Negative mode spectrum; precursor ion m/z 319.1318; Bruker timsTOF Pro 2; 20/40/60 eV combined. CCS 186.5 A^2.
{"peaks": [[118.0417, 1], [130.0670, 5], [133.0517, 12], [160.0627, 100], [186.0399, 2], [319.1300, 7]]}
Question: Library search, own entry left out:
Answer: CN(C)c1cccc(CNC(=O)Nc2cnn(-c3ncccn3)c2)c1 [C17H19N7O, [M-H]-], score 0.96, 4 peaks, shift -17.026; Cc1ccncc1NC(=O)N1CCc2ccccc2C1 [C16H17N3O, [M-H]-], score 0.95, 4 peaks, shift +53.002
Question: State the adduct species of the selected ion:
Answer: [M-H]-
Question: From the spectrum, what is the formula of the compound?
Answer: C17H16N6O
Question: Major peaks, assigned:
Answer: 160.0627 C7H6N5-, 133.0517 C6H5N4-, 130.0670 C9H8N-
Question: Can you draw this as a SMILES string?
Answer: O=C(Nc1cnn(-c2ncccn2)c1)NC1CCc2ccccc21
